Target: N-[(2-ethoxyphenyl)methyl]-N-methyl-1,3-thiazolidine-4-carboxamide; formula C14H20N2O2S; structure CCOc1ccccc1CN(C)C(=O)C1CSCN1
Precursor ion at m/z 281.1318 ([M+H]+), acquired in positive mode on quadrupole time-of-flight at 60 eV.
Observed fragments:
30-100%: 77.039 [C6H5+], 91.055 [C7H7+]
5-30%: 79.054 [C6H7+], 107.050 [C7H7O+], 115.054 [C9H7+]
0-5%: 88.022 [C3H6NS+], 105.071 [C8H9+], 107.085 [C8H11+], 135.082 [C9H11O+]
Ion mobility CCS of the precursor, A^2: 163.6
